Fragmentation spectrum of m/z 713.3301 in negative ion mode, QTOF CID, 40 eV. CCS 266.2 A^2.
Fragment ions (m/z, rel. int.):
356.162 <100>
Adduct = [2M-H]-
Formula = C19H23N3O4
Fragments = 356.162 C19H22N3O4-
